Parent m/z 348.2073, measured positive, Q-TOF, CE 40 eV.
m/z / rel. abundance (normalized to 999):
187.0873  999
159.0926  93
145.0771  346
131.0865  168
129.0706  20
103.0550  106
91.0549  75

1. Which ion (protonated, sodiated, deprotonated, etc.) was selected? [M+H]+
2. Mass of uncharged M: 347.1998
3. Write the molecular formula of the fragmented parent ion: C22H26N3O+
4. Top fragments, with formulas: 187.0873 C11H11N2O+; 159.0926 C10H11N2+; 145.0771 C9H9N2+; 131.0865 C10H11+; 103.0550 C8H7+; 91.0549 C7H7+
5. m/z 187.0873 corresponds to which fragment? C11H11N2O+
6. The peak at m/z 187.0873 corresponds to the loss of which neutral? C11H15N
7. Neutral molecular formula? C22H25N3O
8. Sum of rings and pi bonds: 12
9. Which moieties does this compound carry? amide; benzene ring; imidazole
10. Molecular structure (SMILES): Cc1cccc2[nH]c(CCC(=O)N(C)CC3(c4ccccc4)CC3)nc12
11. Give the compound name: N-methyl-3-(4-methyl-1H-1,3-benzodiazol-2-yl)-N-[(1-phenylcyclopropyl)methyl]propanamide
